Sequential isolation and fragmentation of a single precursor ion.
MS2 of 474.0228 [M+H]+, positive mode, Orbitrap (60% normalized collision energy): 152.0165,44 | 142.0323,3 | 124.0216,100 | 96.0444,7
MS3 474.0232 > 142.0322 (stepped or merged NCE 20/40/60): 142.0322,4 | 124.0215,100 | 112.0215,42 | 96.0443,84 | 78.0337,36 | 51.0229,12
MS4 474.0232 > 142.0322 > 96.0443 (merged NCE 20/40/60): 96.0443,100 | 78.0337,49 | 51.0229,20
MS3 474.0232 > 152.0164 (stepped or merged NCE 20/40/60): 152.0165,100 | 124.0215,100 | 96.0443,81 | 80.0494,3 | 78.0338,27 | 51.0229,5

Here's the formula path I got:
C19H17BrN5O3S+ -(C12H11BrN4O2)-> C7H6NOS+
Based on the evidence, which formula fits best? C19H16BrN5O3S. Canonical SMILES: Cn1ncc(Br)c1C(=O)Oc1cccc(C=NNC(=O)CSc2ccccn2)c1.
